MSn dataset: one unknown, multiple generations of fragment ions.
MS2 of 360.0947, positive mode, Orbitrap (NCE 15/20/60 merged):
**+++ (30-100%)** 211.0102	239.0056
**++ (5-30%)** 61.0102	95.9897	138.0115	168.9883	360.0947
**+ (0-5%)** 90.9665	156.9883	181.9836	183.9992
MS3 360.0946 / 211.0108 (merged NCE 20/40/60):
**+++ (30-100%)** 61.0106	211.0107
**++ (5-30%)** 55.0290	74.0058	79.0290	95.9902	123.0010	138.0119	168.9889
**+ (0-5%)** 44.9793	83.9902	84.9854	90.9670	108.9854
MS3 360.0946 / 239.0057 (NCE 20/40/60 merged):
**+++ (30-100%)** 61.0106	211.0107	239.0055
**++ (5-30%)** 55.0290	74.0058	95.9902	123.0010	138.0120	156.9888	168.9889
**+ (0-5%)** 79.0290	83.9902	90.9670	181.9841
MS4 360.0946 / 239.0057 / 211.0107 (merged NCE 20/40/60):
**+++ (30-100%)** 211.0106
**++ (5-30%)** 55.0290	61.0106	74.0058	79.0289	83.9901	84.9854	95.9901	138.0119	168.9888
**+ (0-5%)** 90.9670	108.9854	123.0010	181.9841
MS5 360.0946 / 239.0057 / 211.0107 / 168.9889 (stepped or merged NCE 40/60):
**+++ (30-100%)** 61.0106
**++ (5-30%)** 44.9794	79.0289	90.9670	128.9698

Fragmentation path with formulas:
C16H18N5OS2+, minus C9H11NO gives C7H7N4S2+
C16H18N5OS2+, minus C8H11N gives C8H7N4OS2+, minus CO gives C7H7N4S2+, minus CH2N2 gives C6H5N2S2+
How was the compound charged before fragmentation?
[M+H]+
Neutral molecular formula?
C16H17N5OS2
Elucidated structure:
CSc1nc(N)nc(SCC(=O)Nc2c(C)cccc2C)c1C#N
Molecule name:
2-{[2-amino-5-cyano-6-(methylsulfanyl)-4-pyrimidinyl]sulfanyl}-N-(2,6-dimethylphenyl)acetamide
